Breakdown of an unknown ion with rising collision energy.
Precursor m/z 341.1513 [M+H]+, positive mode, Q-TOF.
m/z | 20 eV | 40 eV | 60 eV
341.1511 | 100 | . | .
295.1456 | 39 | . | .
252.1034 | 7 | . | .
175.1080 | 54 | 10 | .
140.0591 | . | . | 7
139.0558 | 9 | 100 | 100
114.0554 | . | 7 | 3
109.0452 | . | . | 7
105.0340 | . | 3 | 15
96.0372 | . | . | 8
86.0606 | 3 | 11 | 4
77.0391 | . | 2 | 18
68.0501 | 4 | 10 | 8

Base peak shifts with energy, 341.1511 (C16H22FN2O5+) first, then 139.0558 (C8H8FO+) at the top of the ramp.
Main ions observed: 295.1456 C15H20FN2O3+; 175.1080 C7H15N2O3+; 139.0558 C8H8FO+; 105.0340 C7H5O+; 86.0606 C4H8NO+; 77.0391 C6H5+. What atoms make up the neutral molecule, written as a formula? C16H21FN2O5. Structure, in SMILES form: COc1ccc(CC(=O)N2CC(O)C(N(C)CC(=O)O)C2)cc1F. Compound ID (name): 2-{[(4R)-1-[2-(3-fluoro-4-methoxyphenyl)acetyl]-4-hydroxypyrrolidin-3-yl](methyl)amino}acetic acid.
